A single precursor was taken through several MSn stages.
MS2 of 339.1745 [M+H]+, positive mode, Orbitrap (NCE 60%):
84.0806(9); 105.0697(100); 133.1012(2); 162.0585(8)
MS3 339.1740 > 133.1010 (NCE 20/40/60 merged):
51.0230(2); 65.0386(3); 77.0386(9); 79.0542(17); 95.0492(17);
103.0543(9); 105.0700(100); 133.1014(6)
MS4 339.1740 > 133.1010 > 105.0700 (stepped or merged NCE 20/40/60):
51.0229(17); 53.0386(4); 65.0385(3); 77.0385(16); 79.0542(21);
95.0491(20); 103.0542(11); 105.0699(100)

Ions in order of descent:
C17H27N2O3S+ -(C7H14N2O3S)-> C10H13+ -(C2H4)-> C8H9+
Q: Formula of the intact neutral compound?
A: C17H26N2O3S
Q: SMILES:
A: CCC(NC(=O)C1CCCN(S(C)(=O)=O)C1)c1ccc(C)cc1
